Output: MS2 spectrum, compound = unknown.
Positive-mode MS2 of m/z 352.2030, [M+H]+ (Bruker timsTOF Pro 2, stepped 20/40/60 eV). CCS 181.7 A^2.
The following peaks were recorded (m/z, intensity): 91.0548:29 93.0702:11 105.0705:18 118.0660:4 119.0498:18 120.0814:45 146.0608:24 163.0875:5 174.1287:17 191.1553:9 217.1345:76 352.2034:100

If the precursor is [M+H]+, then M = 352.2030 - 1.0073 = 351.1957 Da.
Note: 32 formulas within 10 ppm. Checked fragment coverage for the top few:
C18H26FN3O3 -0.3 ppm, 100%
C21H25N3O2 +3.0 ppm, 100%
C18H29N3O2S -6.6 ppm, 100%
C14H22FN9O +7.4 ppm, 100%
Tied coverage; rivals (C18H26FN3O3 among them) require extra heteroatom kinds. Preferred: C21H25N3O2, +3.0 ppm, RDBE 11.
Taking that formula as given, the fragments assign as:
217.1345 C13H17N2O+, loss of C8H9NO
146.0608 C9H8NO+, loss of C12H18N2O
120.0814 C8H10N+, loss of C13H16N2O2
105.0705 C8H9+, loss of C13H17N3O2
91.0548 C7H7+, loss of C14H19N3O2; benzyl/tropylium
The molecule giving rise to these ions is O=C(NCc1ccccc1CN1CCCC1)NC1COc2ccccc21 (C21H25N3O2).
